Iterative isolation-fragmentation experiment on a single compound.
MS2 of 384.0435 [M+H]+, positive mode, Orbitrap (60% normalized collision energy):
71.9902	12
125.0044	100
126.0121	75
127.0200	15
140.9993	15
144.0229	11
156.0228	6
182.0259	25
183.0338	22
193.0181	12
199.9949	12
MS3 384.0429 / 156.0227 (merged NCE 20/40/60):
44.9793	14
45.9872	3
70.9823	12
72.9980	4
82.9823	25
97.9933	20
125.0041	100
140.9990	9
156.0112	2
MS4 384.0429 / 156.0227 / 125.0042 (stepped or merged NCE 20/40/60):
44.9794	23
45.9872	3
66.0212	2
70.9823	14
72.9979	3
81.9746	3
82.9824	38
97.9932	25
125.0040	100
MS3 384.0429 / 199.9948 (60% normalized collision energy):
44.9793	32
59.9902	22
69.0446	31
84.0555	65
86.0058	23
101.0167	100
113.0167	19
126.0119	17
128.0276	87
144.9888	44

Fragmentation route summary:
C13H14N5O5S2+, minus C8H8N2O4S gives C5H6N3OS+, minus CH3O gives C4H3N3S+
{"formula": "C13H13N5O5S2", "class": "Organoheterocyclic compounds > Lactams > Beta lactams", "smiles": "CON=C(C(=O)NC1C(=O)N2C(C(=O)O)=CCSC12)c1csc(N)n1", "name": "ceftizoxime"}
